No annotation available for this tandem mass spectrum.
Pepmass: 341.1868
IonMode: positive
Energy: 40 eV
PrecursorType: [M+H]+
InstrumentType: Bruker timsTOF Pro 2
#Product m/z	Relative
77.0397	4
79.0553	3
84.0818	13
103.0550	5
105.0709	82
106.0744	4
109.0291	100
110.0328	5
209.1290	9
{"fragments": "209.1290 C11H17N2O2+; 109.0291 C6H5O2+; 105.0709 C8H9+; 103.0550 C8H7+; 84.0818 C5H10N+; 79.0553 C6H7+; 77.0397 C6H5+", "formula": "C20H24N2O3", "smiles": "Cc1occc1C(=O)NC1CCN(C(=O)C(C)c2ccccc2)CC1"}
